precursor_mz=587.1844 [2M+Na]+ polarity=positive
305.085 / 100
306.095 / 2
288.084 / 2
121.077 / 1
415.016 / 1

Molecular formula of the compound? C14H13F3N2O
rdbe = 8
Proposed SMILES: O=C(NCC#Cc1cccc(C(F)(F)F)c1)NC1CC1
MS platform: Bruker timsTOF Pro 2
Which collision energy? 40 eV
Collision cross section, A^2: 227.8
